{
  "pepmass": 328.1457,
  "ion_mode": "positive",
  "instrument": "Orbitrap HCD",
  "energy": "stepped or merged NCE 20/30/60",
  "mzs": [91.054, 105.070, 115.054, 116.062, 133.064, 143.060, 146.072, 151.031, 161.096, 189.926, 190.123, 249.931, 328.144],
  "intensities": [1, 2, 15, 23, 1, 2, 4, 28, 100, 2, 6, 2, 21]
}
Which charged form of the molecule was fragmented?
[M+H-H2O]+
Give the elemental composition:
C20H24ClNO2
What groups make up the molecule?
amide; alcohol; benzene ring; aryl chloride
Give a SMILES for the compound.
CC(C)(C)c1ccc(C(=O)NCCC(O)c2cccc(Cl)c2)cc1
